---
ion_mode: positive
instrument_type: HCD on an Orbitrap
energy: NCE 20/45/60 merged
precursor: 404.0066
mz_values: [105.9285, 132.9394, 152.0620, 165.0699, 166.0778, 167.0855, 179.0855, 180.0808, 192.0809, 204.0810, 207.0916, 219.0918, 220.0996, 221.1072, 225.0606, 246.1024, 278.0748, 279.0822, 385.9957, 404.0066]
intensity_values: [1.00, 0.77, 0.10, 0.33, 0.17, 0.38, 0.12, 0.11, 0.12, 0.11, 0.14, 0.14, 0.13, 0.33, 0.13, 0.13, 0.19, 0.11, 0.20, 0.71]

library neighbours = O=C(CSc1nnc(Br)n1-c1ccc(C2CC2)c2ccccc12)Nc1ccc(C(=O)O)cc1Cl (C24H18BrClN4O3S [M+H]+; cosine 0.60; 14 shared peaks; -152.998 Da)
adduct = [M+H]+
neutral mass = 402.9990
formula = C17H14BrN3O2S
precursor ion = C17H15BrN3O2S+
fragments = 385.9957 C17H13BrN3OS+; 279.0822 C16H13N3S+; 278.0748 C16H12N3S+; 219.0918 C15H11N2+; 167.0855 C13H11+; 166.0778 C13H10+; 165.0699 C13H9+; 152.0620 C12H8+
smiles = O=C(O)CSc1nnc(Br)n1-c1ccc(C2CC2)c2ccccc12
name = Lesinurad
